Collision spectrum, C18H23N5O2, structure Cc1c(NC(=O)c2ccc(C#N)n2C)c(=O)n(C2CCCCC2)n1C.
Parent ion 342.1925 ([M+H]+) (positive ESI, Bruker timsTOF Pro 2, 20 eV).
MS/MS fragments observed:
m/z	int	Ion
133.041	68	C7H5N2O+
154.062	36	C6H8N3O2+
242.104	467	C12H12N5O+
260.115	999	C12H14N5O2+
324.182	48	C18H22N5O+
342.192	318	C18H24N5O2+
Ion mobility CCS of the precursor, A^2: 190.0
